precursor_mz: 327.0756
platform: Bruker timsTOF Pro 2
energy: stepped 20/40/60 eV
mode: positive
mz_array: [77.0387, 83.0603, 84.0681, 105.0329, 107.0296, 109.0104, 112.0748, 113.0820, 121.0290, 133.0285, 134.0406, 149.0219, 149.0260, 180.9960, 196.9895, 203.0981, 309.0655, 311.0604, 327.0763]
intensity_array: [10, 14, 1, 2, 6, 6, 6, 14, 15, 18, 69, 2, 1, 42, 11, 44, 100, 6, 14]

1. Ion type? [M+H]+
2. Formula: C12H14N4O5S
3. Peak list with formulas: 309.0655 C12H13N4O4S+, 180.9960 C8H5O3S+, 133.0285 C8H5O2+, 121.0290 C7H5O2+, 113.0820 C4H9N4+
4. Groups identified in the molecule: carboxylic acid; phenol; sulfonamide; benzene ring
5. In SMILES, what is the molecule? Cc1cc(C(=O)O)c(O)c(S(=O)(=O)Nc2nnn(C)c2C)c1
